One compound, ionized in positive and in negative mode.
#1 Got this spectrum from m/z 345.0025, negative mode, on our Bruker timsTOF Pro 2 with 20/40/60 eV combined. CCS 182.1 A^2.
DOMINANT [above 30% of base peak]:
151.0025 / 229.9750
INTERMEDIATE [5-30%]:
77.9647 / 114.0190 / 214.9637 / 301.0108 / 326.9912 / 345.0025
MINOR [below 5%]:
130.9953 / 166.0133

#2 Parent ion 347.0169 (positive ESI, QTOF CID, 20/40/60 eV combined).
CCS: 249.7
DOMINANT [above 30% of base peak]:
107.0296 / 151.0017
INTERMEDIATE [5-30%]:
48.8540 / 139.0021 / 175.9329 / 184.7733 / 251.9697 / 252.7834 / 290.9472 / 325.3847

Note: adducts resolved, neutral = 346.0098 from 345.0025 as [M-H]-; 346.0096 from 347.0169 as [M+H]+.
Which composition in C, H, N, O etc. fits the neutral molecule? C12H11FN2O5S2
Interpreted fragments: from the [M-H]- precursor, 229.9750 C8H5FNO2S2-, 214.9637 C8H4FO2S2-, 151.0025 C8H4FS-, 114.0190 C4H4NO3-, 77.9647 NO2S-
Annotated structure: NC(=O)CC(NS(=O)(=O)c1cc2cc(F)ccc2s1)C(=O)O
